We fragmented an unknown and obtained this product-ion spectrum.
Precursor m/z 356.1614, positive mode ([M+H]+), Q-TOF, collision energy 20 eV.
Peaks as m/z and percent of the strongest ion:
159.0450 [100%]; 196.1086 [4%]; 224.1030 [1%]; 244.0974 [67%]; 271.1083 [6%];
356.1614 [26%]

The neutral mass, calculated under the [M+H]+ assumption, is 356.1614 - 1.0073 = 355.1541 Da.
Tolerance 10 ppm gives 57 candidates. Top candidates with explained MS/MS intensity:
C14H24F3N3O2S 0.0 ppm, 100%
C12H21N9O2S +0.7 ppm, 100%
C19H21N3O4 +2.6 ppm, 100%
C14H22ClN7O2 +5.0 ppm, 100%
C13H22N7O3P +5.5 ppm, 100%
Coverage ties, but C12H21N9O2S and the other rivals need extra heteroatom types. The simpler C19H21N3O4 is right (+2.6 ppm; RDBE 11).
What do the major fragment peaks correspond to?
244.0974 C14H14NO3+, loss of C5H8N2O
196.1086 C9H14N3O2+, loss of C10H8O2
159.0450 C10H7O2+, loss of C9H15N3O2
Candidate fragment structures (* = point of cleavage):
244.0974 *C1COCCN1C(=O)c1oc2ccccc2c1C
196.1086 *N1CCOCC1c1nnc(C(C)C)o1
159.0450 *C(=O)c1oc2ccccc2c1C
The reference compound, c1ccc2c(C)c(C(=O)N3CCOCC3c3nnc(C(C)C)o3)oc2c1, has the formula C19H21N3O4.
